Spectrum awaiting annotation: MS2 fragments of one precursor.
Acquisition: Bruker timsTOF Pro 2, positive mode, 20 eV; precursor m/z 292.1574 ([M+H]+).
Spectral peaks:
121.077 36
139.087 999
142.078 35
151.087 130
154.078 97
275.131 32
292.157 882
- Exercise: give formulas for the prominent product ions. 154.078 C7H9FN3+; 151.087 C8H11N2O+; 139.087 C7H11N2O+
- Based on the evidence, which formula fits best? C14H18FN5O
- What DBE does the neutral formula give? 8
- Top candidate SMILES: CCc1ncnc(NCC2CCOC2c2ncc[nH]2)c1F
